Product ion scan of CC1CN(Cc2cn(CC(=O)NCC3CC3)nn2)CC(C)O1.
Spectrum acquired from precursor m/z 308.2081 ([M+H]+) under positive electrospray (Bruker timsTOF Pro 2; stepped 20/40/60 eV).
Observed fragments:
112.0762 49 C6H10NO+
128.1075 75 C7H14NO+
152.1076 22
167.1184 26
168.1260 34 C7H14N5+
181.1340 44
280.2027 84
308.2090 100 C15H26N5O2+
